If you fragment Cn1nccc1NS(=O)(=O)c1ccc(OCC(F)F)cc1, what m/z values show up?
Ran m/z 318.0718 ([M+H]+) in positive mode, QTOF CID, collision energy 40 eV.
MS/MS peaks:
large [above 30% of base peak]	96.0557 [C4H6N3+]
medium [5-30%]	69.0448 [C3H5N2+],157.0467 [C8H7F2O+]
small [below 5%]	111.0241,173.0410,185.0523,205.0134 [C8H7F2O2S+]
